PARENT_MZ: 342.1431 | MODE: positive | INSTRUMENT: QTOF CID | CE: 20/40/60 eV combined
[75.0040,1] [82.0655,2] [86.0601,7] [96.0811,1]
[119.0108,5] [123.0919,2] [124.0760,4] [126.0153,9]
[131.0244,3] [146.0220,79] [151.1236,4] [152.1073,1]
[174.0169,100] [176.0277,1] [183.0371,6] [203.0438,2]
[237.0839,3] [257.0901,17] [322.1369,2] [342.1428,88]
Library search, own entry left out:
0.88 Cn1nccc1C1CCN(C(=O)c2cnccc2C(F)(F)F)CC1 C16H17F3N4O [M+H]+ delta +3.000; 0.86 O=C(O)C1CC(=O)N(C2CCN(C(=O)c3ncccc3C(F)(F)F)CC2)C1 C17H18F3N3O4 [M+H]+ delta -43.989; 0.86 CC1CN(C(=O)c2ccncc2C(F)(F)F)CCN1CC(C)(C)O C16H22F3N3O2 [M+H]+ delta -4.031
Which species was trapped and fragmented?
[M+H]+
What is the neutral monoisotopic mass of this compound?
341.1351
Which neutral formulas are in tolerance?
C16H18F3N3O2 (+2.1 ppm), C10H23N5O6S (-3.2 ppm), C13H19N5O6 (+6.7 ppm); 58 CHNOPSFCl formulas within 10 ppm
What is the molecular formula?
C16H18F3N3O2
Which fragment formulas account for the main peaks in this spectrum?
257.0901 C12H12F3N2O+; 174.0169 C7H3F3NO+; 146.0220 C6H3F3N+; 126.0153 C6H2F2N+; 124.0760 C7H10NO+; 86.0601 C4H8NO+
Groups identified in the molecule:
amide; lactam; pyridine; piperidine; trifluoromethyl
Top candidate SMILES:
O=C(c1cnccc1C(F)(F)F)N1CCC(N2CCCC2=O)CC1
